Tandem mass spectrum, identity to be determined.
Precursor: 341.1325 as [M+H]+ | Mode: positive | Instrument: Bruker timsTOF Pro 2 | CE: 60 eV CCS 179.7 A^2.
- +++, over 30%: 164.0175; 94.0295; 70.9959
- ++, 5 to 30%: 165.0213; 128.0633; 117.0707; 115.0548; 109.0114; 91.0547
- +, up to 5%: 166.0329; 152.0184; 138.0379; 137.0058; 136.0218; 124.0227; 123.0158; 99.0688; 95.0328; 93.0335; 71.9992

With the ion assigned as [M+H]+, the free molecule has mass 341.1325 - 1.0073 = 340.1252.
Taking C19H20N2O2S from the 70 candidates at 10 ppm (+2.0 ppm error, RDBE 11).
Observed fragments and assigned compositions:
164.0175 C8H6NOS+, loss of C11H15NO
128.0633 C10H8+, loss of C9H13N2O2S
117.0707 C9H9+, loss of C10H12N2O2S
115.0548 C9H7+, loss of C10H14N2O2S
91.0547 C7H7+, loss of C12H14N2O2S; benzyl/tropylium
The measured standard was 2-benzyl-4-{[2-(furan-3-yl)-1,3-thiazol-4-yl]methyl}morpholine (C19H20N2O2S), SMILES C(c1ccccc1)C1CN(Cc2csc(-c3ccoc3)n2)CCO1.
Other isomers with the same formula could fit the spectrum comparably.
